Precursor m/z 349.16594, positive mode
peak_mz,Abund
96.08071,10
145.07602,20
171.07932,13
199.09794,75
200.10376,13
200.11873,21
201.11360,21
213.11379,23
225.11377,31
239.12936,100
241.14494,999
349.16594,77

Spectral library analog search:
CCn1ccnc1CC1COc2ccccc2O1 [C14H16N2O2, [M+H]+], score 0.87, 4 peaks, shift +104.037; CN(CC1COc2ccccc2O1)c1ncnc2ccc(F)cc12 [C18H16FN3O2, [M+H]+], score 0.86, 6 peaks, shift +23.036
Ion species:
[M+H]+
State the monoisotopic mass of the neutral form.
348.1586
Formulas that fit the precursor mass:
C20H20N4O2 (+0.1 ppm), C13H25F4N2O2P (-0.9 ppm), C15H21ClN8 (+2.6 ppm), C13H26F2O8 (-2.6 ppm); 30 CHNOPSFCl formulas within 5 ppm
What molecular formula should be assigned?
C20H20N4O2
Annotation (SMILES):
Cc1cc(N(C)CC2COc3ccccc3O2)nc(-c2cccnc2)n1
Instrument:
Orbitrap ID-X
Which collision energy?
45% (normalized)
